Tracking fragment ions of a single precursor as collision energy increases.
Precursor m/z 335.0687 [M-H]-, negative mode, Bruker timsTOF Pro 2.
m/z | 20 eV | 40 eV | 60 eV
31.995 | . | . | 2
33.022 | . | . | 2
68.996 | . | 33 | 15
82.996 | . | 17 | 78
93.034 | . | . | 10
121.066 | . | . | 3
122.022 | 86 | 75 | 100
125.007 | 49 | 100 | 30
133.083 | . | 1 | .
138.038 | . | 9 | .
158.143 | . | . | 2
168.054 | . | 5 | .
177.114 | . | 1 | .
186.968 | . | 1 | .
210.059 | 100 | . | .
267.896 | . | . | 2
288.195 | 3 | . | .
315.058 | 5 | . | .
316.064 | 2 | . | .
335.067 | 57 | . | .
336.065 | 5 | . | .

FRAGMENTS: 125.007 C6H5OS-; 122.022 C4H3F3N-; 82.996 C4H3S-; 68.996 CF3-
FORMULA: C13H15F3N2O3S
SMILES: O=C(CC(=O)N1CCOC(c2cccs2)C1)NCC(F)(F)F
